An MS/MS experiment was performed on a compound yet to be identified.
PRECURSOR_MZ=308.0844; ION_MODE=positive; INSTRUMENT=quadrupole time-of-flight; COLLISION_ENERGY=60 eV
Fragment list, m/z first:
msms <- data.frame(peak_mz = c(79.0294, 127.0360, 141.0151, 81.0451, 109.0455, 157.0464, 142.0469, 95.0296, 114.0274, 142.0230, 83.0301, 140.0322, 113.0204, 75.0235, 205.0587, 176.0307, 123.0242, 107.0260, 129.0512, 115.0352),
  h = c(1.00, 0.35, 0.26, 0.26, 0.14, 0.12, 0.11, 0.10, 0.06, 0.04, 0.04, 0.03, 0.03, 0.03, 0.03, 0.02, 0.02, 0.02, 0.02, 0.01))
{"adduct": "[M+H]+", "formula": "C14H11F2N3O3", "smiles": "COC(=O)C(NC(=O)c1cnccn1)c1cc(F)ccc1F"}
